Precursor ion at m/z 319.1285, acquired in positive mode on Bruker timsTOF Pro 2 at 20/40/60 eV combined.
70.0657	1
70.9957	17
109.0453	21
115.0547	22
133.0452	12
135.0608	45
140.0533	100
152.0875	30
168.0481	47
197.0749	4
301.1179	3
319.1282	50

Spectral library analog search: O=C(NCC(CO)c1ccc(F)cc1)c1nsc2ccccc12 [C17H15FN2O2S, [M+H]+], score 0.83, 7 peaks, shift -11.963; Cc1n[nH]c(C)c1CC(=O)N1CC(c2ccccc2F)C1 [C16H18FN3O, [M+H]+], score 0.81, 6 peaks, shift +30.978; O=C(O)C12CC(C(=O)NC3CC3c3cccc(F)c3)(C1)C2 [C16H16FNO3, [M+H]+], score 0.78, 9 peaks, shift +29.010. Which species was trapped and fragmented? [M+H]+. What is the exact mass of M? 318.1202. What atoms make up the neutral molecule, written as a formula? C17H19FN2OS. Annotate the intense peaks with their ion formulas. 197.0749 C9H13N2OS+, 168.0481 C8H10NOS+, 152.0875 C9H11FN+, 140.0533 C7H10NS+, 135.0608 C9H8F+, 133.0452 C9H6F+, 115.0547 C9H7+, 109.0453 C7H6F+. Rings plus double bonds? 9. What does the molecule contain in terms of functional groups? amide, benzene ring, thiazole, aryl fluoride. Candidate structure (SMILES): CC(C)c1nc(CC(=O)NC2CC2c2ccc(F)cc2)cs1. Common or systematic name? N-[2-(4-fluorophenyl)cyclopropyl]-2-[2-(propan-2-yl)-1,3-thiazol-4-yl]acetamide.
